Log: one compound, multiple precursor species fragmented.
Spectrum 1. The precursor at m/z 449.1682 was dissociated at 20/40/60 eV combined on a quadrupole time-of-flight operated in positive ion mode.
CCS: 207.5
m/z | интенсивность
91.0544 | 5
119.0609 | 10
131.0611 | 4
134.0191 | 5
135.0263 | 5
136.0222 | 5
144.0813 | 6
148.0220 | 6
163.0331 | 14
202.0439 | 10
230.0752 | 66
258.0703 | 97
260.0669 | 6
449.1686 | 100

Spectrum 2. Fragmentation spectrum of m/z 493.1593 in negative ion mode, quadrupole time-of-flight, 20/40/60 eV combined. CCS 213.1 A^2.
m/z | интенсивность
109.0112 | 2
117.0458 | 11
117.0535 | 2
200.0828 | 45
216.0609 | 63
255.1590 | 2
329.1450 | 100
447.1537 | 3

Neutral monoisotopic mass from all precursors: 448.1609 from 449.1682 as [M+H]+, 448.1611 from 493.1593 as [M+HCOO]-.
{"formula": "C21H28N4O3S2", "fragments": "from the [M+H]+ precursor, 258.0703 C13H12N3OS+; 230.0752 C12H12N3S+; 202.0439 C10H8N3S+", "smiles": "CC(C)CN(C(=O)CSc1nc(C2CC2)n(-c2ccccc2)n1)C1CCS(=O)(=O)C1"}
